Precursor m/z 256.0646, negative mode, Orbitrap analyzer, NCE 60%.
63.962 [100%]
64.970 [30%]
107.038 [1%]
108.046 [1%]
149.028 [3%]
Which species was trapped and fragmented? [M-H]-. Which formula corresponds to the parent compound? C11H15NO4S. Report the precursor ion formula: C11H14NO4S-. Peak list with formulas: 64.970 HO2S-, 63.962 O2S-. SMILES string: O=S(=O)(CC1CCCO1)Nc1ccccc1O.
